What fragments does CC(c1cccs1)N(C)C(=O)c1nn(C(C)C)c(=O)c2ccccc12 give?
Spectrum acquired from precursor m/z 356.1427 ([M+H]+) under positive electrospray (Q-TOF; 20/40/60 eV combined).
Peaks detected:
77.039[6] / 111.027[100] / 130.030[6] / 145.040[8] / 173.035[8] / 204.078[32] / 314.096[6] / 356.144[61]
CCS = 180.6
